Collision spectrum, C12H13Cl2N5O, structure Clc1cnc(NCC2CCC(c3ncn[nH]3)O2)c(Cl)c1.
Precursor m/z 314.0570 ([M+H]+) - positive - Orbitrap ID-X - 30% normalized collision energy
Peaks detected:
98.0344 Th / 38.8
134.0709 Th / 100.0
152.0815 Th / 87.1
174.9820 Th / 18.5
245.0240 Th / 91.6
314.0569 Th / 68.9
